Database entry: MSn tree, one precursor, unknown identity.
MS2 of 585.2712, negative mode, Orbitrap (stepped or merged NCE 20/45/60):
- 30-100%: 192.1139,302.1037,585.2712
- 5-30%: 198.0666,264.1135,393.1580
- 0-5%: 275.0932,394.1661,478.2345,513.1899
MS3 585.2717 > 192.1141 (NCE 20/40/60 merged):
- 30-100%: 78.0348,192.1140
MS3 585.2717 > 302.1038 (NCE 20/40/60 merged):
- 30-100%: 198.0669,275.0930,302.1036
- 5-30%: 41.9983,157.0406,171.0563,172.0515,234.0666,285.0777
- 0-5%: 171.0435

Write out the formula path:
C34H33N8O2- -(C24H19N5O)-> C10H14N3O-
C34H33N8O2- -(C17H21N3O)-> C17H12N5O-
adduct: [M-H]-
formula: C34H34N8O2
smiles: Cc1ccc(NC(=O)c2ccc(CN(CCN(C)C)C(=O)c3cccnc3)cc2)cc1Nc1nccc(-c2cccnc2)n1
name: PDGFRalpha kinase inhibitor 1
